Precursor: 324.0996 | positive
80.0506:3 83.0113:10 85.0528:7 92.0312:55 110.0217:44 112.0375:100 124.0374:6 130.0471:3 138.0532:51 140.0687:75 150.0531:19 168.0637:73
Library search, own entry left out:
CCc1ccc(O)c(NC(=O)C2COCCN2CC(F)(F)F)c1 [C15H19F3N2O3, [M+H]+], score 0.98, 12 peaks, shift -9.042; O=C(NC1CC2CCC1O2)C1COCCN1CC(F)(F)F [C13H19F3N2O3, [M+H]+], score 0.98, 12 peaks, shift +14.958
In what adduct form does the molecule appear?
[M+H]+
Assigned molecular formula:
C12H16F3N3O2S
Exercise: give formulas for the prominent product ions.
168.0637 C6H9F3NO+; 140.0687 C5H9F3N+; 112.0375 C3H5F3N+
Annotated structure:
CC(NC(=O)C1COCCN1CC(F)(F)F)c1nccs1
MS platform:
Bruker timsTOF Pro 2
Energy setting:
60 eV
CCS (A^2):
163.5
